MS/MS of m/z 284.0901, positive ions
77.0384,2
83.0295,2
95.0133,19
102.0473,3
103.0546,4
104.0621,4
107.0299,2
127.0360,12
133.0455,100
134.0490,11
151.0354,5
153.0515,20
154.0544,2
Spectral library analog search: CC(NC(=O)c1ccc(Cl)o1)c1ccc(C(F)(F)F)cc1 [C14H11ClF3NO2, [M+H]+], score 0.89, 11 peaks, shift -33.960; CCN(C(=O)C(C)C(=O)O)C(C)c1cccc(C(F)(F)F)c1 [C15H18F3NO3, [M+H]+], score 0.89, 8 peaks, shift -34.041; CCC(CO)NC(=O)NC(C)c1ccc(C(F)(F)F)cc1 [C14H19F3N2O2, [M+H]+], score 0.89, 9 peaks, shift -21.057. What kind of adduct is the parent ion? [M+H]+. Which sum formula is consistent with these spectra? C14H12F3NO2. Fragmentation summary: 153.0515 C9H7F2+; 127.0360 C7H5F2+; 95.0133 C5H3O2+. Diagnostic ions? 77.0384 = phenyl. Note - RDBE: 8. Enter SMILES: O=C(NCCc1ccc(C(F)(F)F)cc1)c1ccoc1. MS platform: Bruker timsTOF Pro 2. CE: 60 eV. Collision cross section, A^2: 160.1.
